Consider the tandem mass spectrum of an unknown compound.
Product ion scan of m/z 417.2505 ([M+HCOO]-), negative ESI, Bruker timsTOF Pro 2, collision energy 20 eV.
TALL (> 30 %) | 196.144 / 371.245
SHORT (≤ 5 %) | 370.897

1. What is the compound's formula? C21H32N4O2
2. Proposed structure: Cc1cccc(C)c1CCNC(=O)N1CCN(C(=O)C2CCCN2C)CC1
